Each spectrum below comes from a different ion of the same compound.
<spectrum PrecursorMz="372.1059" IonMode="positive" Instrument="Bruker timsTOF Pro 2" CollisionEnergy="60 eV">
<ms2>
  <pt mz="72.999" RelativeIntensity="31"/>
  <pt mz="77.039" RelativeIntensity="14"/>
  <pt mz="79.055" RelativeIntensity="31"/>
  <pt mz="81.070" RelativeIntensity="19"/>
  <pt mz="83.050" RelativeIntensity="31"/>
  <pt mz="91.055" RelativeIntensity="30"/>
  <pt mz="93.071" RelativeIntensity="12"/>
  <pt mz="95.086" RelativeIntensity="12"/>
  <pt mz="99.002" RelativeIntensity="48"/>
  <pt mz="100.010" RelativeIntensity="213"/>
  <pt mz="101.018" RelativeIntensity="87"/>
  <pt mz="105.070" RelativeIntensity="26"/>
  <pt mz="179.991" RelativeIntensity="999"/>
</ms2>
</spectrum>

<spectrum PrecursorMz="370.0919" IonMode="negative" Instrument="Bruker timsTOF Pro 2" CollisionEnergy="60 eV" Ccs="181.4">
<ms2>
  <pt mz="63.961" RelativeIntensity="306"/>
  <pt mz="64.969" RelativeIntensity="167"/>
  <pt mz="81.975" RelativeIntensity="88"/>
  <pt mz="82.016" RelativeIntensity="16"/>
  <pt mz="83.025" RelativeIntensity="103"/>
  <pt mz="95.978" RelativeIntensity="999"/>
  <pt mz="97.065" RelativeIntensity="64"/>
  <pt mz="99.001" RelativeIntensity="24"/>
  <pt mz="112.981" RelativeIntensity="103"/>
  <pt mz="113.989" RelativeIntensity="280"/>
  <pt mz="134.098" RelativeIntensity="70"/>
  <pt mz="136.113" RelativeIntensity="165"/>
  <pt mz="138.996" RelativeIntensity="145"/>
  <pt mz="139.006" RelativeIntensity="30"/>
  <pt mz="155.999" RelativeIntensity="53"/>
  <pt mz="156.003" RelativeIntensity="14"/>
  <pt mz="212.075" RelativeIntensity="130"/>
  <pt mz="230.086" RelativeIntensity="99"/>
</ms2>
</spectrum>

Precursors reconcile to 371.0986 from 372.1059 as [M+H]+, 371.0992 from 370.0919 as [M-H]-.
Q: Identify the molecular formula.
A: C15H21N3O4S2
Q: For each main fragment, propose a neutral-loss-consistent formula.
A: from the [M-H]- precursor, 212.075 C10H14NO2S-, 138.996 C5H3N2OS-, 136.113 C9H14N-, 64.969 HO2S-, 63.961 O2S-
Q: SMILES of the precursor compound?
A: CC(=O)Nc1ncc(S(=O)(=O)NC2C3CCOC3C23CCCC3)s1
